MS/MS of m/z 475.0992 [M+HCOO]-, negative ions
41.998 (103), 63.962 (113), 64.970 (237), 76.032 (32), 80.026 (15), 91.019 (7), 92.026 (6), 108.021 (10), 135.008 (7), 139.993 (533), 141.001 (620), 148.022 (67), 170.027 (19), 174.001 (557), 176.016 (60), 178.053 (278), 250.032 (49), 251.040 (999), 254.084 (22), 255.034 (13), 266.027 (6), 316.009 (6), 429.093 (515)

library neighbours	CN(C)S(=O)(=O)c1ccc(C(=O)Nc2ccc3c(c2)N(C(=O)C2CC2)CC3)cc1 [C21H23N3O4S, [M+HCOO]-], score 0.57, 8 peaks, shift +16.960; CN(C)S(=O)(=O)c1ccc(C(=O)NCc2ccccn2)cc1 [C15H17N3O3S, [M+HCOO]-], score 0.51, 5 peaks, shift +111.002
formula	C21H22N2O4S2
neutral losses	CH2O2 (formic acid from the adduct) to 429.093
groups	amide, sulfonamide, benzene ring, thiophene
smiles	CN(CC1CCCO1)S(=O)(=O)c1ccc(C(=O)Nc2ccc3sccc3c2)cc1
instrument	Orbitrap ID-X, MSn scans merged into one pseudo-MS2
collision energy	NCE 15/20/40/60 merged
